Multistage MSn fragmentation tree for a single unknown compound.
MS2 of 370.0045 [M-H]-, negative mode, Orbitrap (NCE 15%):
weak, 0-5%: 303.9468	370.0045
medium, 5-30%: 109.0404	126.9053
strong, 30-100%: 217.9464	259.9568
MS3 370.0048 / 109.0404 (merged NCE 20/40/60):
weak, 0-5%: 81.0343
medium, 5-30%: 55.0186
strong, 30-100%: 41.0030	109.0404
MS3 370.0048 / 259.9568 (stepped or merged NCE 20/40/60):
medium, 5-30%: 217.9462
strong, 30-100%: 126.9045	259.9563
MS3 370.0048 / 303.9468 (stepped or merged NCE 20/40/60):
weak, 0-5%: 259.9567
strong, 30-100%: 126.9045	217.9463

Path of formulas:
C13H13IN3O2-, minus C8H8INO gives C5H5N2O-
C13H13IN3O2-, minus C5H6N2O gives C8H7INO-
Formula: C13H14IN3O2
Smiles: CC1=NNC(=O)C(CC(=O)Nc2ccc(I)cc2)C1
